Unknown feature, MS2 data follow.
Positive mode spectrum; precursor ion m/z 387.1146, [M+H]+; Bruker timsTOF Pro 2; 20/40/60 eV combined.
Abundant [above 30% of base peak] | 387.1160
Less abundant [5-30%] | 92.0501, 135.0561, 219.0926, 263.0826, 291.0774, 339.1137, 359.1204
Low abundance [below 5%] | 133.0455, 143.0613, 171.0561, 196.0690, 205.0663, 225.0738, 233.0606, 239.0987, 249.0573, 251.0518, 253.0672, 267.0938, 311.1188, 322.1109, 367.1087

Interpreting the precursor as [M+H]+ gives M = 387.1146 - 1.0073, i.e. 386.1073 Da.
Accurate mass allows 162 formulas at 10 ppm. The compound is C23H15FN2O3 (+1.7 ppm, 17 rings plus double bonds).
Interpreting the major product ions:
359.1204 C22H16FN2O2+, loss of carbon monoxide (CO)
291.0774 C17H11N2O3+, loss of C6H5F
Structure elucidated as Cc1ccnc(N2C(=O)c3oc4ccccc4c(=O)c3C2c2ccccc2F)c1; its formula is C23H15FN2O3.
